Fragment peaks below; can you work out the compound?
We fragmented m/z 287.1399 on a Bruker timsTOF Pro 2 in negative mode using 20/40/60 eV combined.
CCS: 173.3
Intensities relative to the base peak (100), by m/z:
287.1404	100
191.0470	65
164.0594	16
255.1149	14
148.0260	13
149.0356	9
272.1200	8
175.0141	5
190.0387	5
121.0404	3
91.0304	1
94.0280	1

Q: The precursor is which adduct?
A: [M-H]-
Q: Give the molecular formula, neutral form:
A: C16H20N2O3
Q: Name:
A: N-(5-acetamido-2-methoxyphenyl)cyclohex-3-ene-1-carboxamide
Q: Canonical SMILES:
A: COc1ccc(NC(C)=O)cc1NC(=O)C1CC=CCC1
